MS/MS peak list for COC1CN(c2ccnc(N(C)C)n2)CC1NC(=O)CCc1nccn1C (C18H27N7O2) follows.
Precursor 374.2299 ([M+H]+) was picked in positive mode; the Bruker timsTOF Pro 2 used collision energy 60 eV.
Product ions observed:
92.0497/2 95.0606/100 109.0763/13 122.0717/7 123.0790/4 137.0715/28 151.1003/4 189.1140/8
Collision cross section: 186.5
